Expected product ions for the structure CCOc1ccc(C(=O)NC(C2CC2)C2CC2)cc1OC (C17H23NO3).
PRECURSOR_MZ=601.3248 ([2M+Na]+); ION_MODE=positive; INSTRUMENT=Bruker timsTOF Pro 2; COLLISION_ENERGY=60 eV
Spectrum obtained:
312.157 100 C17H23NNaO3+
219.080 13
252.114 7
Ion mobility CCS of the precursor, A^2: 258.9
